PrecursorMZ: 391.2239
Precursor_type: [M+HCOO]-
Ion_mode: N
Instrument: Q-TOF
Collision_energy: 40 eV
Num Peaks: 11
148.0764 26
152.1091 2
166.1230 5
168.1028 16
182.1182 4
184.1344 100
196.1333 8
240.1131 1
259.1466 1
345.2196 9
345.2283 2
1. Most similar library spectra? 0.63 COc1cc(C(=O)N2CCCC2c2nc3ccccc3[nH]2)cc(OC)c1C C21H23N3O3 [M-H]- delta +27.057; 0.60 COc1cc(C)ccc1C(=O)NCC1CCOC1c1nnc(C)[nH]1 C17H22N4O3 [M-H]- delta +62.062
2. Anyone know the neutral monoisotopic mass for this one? 346.2256
3. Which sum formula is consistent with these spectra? C20H30N2O3
4. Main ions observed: 345.2196 C20H29N2O3-; 196.1333 C11H18NO2-; 184.1344 C10H18NO2-; 182.1182 C10H16NO2-; 168.1028 C9H14NO2-; 166.1230 C10H16NO-; 148.0764 C9H10NO-
5. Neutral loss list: CH2O2 (formic acid from the adduct) to 345.2196
6. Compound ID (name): 1-(3,5-dimethylbenzoyl)-N-(3-hydroxy-2-methylbutan-2-yl)piperidine-3-carboxamide
7. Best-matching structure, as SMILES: C1CCC(C(=O)NC(C)(C)C(C)O)CN1C(=O)c1cc(C)cc(C)c1
